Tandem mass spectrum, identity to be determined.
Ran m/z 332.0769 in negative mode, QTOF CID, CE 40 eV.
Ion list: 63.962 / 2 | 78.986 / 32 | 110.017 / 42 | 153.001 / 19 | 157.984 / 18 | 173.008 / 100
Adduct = [M-H]-
Neutral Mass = 333.0835
Fragments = 173.008 C7H6FO2S-; 157.984 C6H3FO2S-; 153.001 C7H5O2S-; 78.986 CH3O2S-
Formula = C17H16FNO3S
Name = N-({bicyclo[4.2.0]octa-1,3,5-trien-7-yl}methyl)-2-fluoro-5-methanesulfonylbenzamide
Smiles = CS(=O)(=O)c1ccc(F)c(C(=O)NCC2Cc3ccccc32)c1
